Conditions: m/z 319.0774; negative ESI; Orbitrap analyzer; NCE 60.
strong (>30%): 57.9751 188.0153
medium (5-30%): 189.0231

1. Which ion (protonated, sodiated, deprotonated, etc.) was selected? [M-H]-
2. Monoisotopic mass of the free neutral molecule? 320.0844
3. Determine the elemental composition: C16H12N6S
4. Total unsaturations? 14
5. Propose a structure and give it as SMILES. c1ccc2[nH]c(CSc3n[nH]c4nc5ccccc5n34)nc2c1
